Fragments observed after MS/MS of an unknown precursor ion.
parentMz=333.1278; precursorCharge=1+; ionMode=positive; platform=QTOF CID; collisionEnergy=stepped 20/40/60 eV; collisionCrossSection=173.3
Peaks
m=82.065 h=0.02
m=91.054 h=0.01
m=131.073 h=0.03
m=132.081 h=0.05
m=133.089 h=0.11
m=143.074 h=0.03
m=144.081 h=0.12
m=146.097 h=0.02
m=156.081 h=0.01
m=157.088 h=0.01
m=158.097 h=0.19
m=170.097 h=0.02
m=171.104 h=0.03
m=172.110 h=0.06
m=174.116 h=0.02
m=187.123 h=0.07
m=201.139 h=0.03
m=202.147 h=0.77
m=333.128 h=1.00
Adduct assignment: [M+H]+
Formula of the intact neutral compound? C17H20N2O3S
Propose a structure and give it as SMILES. c1cc2c(cc1C)C1CN(C)CCC1N2S(=O)(=O)c1ccco1
